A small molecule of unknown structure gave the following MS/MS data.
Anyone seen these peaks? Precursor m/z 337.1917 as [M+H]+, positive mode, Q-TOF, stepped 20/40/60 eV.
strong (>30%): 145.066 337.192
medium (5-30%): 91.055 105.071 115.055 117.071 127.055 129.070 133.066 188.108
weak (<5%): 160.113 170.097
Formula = C21H24N2O2
Smiles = N(C(=O)C1CN(C)CC1c1ccccc1)C1COc2ccccc2C1
